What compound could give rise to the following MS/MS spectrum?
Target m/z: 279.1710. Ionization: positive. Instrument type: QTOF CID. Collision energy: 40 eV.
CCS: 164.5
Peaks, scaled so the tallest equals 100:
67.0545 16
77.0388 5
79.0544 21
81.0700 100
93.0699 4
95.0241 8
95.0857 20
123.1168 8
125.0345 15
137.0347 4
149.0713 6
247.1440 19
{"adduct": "[M+H]+", "formula": "C15H22N2O3", "smiles": "COCc1nocc1C(=O)N1CCCC1C1CCCC1"}
